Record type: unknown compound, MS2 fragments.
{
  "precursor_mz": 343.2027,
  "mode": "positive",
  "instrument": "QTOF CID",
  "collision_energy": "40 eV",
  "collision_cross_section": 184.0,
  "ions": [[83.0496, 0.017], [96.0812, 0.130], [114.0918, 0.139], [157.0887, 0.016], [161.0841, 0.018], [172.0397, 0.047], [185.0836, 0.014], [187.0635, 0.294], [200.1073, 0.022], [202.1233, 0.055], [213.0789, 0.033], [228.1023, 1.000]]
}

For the [M+H]+ case the neutral comes to 343.2027 - 1.0073 = 342.1954 Da.
Within 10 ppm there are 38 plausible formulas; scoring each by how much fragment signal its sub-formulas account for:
C13H26N8OS +1.2 ppm, 95%
C20H26N2O3 +3.2 ppm, 100%
C12H30N4O5S +5.1 ppm, 84%
C15H27ClN6O +5.7 ppm, 94%
C13H23FN8O2 +7.7 ppm, 96%
The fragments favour C20H26N2O3 (+3.2 ppm; RDBE 9).
Assigned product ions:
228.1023 C14H14NO2+, loss of C6H13NO
213.0789 C13H11NO2+, loss of C7H16NO
202.1233 C13H16NO+, loss of C7H11NO2
187.0635 C11H9NO2+, loss of C9H18NO
114.0918 C6H12NO+, loss of C14H15NO2
96.0812 C6H10N+, loss of C14H17NO3
Output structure COc1ccc2c(c1)c(C(=O)N(C)C1CCCC1O)c(C)n2C1CC1, formula C20H26N2O3.
